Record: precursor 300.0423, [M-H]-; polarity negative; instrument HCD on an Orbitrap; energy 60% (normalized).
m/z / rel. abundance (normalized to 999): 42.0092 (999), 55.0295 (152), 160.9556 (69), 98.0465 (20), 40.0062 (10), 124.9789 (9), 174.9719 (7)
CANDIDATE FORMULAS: C11H13Cl2N5O (-0.5 ppm), C9H9ClFN7O2 (+1.8 ppm), C9H8F5N3O3 (+3.3 ppm), C9H17ClNO6P (+4.6 ppm), C9H11N5O5S (+4.9 ppm); 29 CHNOPSFCl formulas within 5 ppm
FORMULA: C11H13Cl2N5O
SMILES: CCOc1c(Cl)cc(Cl)cc1CNc1nnnn1C
